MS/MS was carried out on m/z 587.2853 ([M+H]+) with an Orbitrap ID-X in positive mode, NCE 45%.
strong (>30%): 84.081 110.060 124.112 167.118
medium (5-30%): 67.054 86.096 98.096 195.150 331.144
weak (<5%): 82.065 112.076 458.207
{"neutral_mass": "586.2791", "precursor_ion": "C33H39N4O6+", "fragments": "167.118 C9H15N2O+; 124.112 C8H14N+; 110.060 C6H8NO+", "diagnostic_ions": "84.081 = tetrahydropyridinium (piperidine type)", "formula": "C33H38N4O6", "rdbe": "17", "class": "Camptothecins", "np_class": "Alkaloids / Tryptophan alkaloids", "groups": "lactone; alcohol; tertiary amine; carbamate; benzene ring; pyridine; piperidine", "smiles": "CCc1c2c(nc3ccc(OC(=O)N4CCC(N5CCCCC5)CC4)cc13)-c1cc3c(c(=O)n1C2)COC(=O)C3(O)CC", "name": "irinotecan", "reported_from": "Taiwanofungus camphoratus, Glycyrrhiza glabra"}
